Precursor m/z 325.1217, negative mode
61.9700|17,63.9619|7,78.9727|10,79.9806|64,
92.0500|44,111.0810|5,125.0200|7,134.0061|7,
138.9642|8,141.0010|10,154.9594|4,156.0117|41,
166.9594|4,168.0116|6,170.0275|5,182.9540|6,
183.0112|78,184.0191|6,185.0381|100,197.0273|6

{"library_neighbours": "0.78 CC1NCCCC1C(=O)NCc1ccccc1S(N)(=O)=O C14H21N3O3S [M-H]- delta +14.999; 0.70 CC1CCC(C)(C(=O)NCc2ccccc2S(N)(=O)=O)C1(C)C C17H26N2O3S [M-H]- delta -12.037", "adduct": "[M-H]-", "neutral_mass": "326.1300", "candidate_formulas": "C13H24FO6P (-1.5 ppm), C13H24F2N2OS2 (-2.6 ppm), C15H22N2O4S (-3.2 ppm); 27 CHNOPSFCl formulas within 5 ppm", "formula": "C15H22N2O4S", "smiles": "C1CCCCC1C(O)C(=O)NCc1ccccc1S(N)(=O)=O", "instrument": "Orbitrap ID-X", "collision_energy": "NCE 60%"}
